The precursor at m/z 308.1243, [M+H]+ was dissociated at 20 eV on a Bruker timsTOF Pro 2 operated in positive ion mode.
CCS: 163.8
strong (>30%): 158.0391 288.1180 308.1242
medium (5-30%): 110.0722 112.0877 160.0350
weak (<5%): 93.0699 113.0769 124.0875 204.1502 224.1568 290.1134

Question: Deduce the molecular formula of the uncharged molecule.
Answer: C12H19F2N3O2S
Question: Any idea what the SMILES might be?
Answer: CN(c1ccn(C)n1)S(=O)(=O)CC1CCCCC1(F)F
